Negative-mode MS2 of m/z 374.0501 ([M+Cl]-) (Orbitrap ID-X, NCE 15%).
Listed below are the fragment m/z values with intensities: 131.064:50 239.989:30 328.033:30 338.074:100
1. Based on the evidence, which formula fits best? C15H18ClN3O2S
2. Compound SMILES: Clc1ccc(NC(=O)C2CC(=O)N(CC)C(=NCC)S2)cc1
